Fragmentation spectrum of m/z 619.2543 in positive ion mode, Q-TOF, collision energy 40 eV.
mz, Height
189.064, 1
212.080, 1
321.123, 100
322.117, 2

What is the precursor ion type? [2M+Na]+
Molecular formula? C17H18N2O3
Proposed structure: CCc1cc(C)c(C(=O)N2CC(=O)N(C)c3ccccc32)o1
What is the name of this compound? 4-(5-ethyl-3-methylfuran-2-carbonyl)-1-methyl-1,2,3,4-tetrahydroquinoxalin-2-one
